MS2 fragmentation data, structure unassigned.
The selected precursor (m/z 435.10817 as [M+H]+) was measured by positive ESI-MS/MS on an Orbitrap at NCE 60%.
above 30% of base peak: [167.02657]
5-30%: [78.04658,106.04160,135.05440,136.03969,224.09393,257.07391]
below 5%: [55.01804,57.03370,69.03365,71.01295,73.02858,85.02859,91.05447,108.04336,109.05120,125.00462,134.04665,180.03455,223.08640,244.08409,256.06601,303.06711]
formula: C17H18N6O6S
name: NBTGR
smiles: Nc1nc(SCc2ccc([N+](=O)[O-])cc2)c2ncn(C3OC(CO)C(O)C3O)c2n1
